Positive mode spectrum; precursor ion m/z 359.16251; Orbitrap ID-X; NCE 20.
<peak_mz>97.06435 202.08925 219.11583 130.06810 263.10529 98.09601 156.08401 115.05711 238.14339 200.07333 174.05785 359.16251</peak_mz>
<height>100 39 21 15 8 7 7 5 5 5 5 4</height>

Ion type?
[M+H]+
Formula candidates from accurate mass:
C9H20F6N6O2 (+0.1 ppm), C11H27ClN6O3S (-0.4 ppm), C22H21F3O (+2.2 ppm), C16H26N2O5S (-2.8 ppm), C12H22F4N6S (-2.9 ppm); 39 CHNOPSFCl formulas within 5 ppm
Which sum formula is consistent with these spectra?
C16H26N2O5S
Note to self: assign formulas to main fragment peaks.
263.10529 C10H19N2O4S+; 219.11583 C9H19N2O2S+; 202.08925 C9H16NO2S+; 130.06810 C6H12NS+; 97.06435 C6H9O+
Determine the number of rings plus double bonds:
5
Name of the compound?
Cilastatin
2D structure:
C(CC=C(NC(=O)C1CC1(C)C)C(=O)O)CCSCC(N)C(=O)O
